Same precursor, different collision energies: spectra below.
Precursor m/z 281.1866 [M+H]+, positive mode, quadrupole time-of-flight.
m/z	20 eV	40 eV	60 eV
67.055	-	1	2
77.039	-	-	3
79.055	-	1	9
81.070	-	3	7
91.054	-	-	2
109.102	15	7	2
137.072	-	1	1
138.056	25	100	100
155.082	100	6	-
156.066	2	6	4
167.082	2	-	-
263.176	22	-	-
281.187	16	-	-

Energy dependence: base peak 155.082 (C7H11N2O2+) at low CE -> 138.056 (C7H8NO2+) at high CE.
{"fragments": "263.176 C15H23N2O2+; 155.082 C7H11N2O2+; 138.056 C7H8NO2+; 109.102 C8H13+", "formula": "C15H24N2O3", "smiles": "CC(C)c1cc(C(=O)NC2CCCCCC2CO)no1"}
